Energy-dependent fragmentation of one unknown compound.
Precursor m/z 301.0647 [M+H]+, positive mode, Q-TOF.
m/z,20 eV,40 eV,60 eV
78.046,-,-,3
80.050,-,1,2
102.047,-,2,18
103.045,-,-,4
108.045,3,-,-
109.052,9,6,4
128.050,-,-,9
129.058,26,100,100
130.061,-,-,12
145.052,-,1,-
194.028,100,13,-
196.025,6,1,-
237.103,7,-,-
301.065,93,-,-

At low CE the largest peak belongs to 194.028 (C9H8NO2S+); by high CE, 129.058 (C9H7N+) is largest.
- Composition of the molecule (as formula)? C15H12N2O3S
- Output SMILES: O=S(=O)(Nc1ccccc1O)c1cccc2ncccc12
